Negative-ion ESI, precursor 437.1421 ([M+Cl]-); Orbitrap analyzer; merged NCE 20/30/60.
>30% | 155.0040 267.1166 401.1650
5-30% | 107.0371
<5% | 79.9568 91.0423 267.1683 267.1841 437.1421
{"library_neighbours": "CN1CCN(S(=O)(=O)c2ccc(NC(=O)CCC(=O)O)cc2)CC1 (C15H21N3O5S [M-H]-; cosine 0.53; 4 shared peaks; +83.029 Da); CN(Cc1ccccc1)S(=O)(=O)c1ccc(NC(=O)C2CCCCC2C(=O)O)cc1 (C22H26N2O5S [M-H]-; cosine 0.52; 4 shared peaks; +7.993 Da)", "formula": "C20H26N4O3S", "fragments": "401.1650 C20H25N4O3S-, 267.1166 C13H19N2O2S-", "neutral_losses": "ClH (hydrogen chloride) to 401.1650", "groups": "sulfonamide, urea, benzene ring, pyridine, piperidine", "smiles": "CC1CC(C)CN(S(=O)(=O)c2ccc(NC(=O)NCc3cccnc3)cc2)C1"}
